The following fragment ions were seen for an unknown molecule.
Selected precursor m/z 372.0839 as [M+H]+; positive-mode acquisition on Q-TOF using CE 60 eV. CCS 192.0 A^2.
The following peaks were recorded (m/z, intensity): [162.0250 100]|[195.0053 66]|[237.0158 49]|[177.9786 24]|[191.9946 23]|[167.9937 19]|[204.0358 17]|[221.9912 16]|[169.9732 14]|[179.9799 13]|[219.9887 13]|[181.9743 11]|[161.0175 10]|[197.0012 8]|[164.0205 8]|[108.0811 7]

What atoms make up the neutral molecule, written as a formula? C18H17N3O2S2. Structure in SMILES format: Cc1cccc(NC(=O)Cc2nc3sc4c(c3c(=O)[nH]2)CCCS4)c1. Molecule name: N-(3-methylphenyl)-2-{3-oxo-8,10-dithia-4,6-diazatricyclo[7.4.0.0,2,7]trideca-1(9),2(7),5-trien-5-yl}acetamide.
